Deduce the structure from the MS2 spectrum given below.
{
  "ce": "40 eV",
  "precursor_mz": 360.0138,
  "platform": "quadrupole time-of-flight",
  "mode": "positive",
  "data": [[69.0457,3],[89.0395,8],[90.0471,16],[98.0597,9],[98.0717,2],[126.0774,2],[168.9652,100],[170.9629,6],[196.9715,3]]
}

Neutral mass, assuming [M+H]+: 360.0138 - 1.0073 = 359.0065 Da.
The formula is C11H14BrN5O2S (+3.8 ppm, RDBE 7).
Identify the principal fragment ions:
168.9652 C7H6Br+, loss of C4H9N5O2S
90.0471 C7H6+, loss of C4H9BrN5O2S
89.0395 C7H5+, loss of C4H10BrN5O2S
Correct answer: Cc1ccc(Br)cc1S(=O)(=O)N(C)Cc1nnn(C)n1 with formula C11H14BrN5O2S
